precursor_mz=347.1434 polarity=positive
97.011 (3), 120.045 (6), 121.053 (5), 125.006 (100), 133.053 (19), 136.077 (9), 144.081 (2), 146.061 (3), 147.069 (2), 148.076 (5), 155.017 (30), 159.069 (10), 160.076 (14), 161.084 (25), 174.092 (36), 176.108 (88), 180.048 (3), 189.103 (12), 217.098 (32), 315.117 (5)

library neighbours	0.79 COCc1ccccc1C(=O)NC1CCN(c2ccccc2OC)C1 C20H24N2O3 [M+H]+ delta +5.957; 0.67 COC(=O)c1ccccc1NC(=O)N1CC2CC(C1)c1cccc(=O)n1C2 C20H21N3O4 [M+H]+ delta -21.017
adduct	[M+H]+
candidate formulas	C18H22N2O3S (+2.9 ppm), C14H22N2O8 (-4.3 ppm), C20H20F2O3 (-5.6 ppm), C18H25ClF2S (+8.0 ppm); 79 CHNOPSFCl formulas within 10 ppm
formula	C18H22N2O3S
precursor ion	C18H23N2O3S+
fragments	176.108 C11H14NO+, 174.092 C11H12NO+, 125.006 C6H5OS+
smiles	COCc1ccsc1C(=O)NC1CCN(c2ccccc2OC)C1
instrument	Bruker timsTOF Pro 2
collision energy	40 eV
ccs	180.6
